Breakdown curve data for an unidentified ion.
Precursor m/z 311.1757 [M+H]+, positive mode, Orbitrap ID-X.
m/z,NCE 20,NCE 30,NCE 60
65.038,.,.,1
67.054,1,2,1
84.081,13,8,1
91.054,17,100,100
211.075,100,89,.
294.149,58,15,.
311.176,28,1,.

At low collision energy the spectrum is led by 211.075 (C14H11O2+); at high energy, 91.054 (C7H7+) takes over.
{"fragments": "294.149 C19H20NO2+; 211.075 C14H11O2+; 91.054 C7H7+; 84.081 C5H10N+", "formula": "C19H22N2O2", "smiles": "C1CCC1(N)CNC(=O)c1ccc(OCc2ccccc2)cc1"}
